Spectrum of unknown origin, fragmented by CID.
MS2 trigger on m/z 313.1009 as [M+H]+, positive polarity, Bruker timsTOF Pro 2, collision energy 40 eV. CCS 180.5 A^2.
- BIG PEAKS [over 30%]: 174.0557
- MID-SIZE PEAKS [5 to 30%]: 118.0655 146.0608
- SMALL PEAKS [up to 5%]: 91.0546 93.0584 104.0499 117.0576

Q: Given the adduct [M+H]+, what is the neutral mass? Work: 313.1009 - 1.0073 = 312.0936 Da.
Mass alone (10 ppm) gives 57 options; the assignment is C17H16N2O2S, error +1.2 ppm, RDBE 11.
Product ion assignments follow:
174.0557 C10H8NO2+, loss of C7H9NS
146.0608 C9H8NO+, loss of C8H9NOS
118.0655 C8H8N+, loss of C9H9NO2S
Formula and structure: C17H16N2O2S; CSc1cccc(NC(=O)c2ccc3c(c2)CCC(=O)N3)c1
